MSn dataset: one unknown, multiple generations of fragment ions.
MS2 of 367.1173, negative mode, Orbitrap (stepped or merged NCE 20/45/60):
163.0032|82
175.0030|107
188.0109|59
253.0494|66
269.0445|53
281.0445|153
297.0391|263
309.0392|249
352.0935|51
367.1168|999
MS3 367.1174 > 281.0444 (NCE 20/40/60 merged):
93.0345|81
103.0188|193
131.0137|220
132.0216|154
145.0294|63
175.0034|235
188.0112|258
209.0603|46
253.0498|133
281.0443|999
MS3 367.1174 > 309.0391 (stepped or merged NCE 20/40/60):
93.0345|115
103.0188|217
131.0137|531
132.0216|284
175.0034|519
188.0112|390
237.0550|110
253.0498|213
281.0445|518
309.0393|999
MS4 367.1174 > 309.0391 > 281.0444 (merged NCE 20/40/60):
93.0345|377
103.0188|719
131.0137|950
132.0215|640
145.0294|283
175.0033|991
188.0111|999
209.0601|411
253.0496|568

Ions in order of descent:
C21H19O6- -(C5H10O)-> C16H9O5-
C21H19O6- -(C4H10)-> C17H9O6- -(CO)-> C16H9O5-
ADDUCT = [M-H]-
FORMULA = C21H20O6
SMILES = COc1ccc(-c2oc3c(CC=C(C)C)c(O)cc(O)c3c(=O)c2O)cc1
NAME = Icaritin
